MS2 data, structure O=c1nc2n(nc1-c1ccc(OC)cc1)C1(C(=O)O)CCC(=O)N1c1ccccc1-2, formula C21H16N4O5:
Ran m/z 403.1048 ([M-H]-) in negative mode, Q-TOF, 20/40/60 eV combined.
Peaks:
peak_list:
  117.046: 378
  118.030: 328  # C7H4NO-
  198.068: 1000
  207.069: 86  # C12H7N4-
  226.063: 362  # C12H8N3O2-
  263.070: 48
  288.090: 58
  291.065: 218
  303.113: 78
  306.089: 401  # C17H12N3O3-
  316.109: 64  # C19H14N3O2-
  359.116: 542  # C20H15N4O3-
